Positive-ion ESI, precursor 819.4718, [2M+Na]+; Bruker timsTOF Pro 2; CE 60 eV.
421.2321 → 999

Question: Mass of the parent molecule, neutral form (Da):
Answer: 398.2417
Question: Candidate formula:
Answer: C20H34N2O6
Question: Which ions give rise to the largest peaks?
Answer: 421.2321 C20H34N2NaO6+
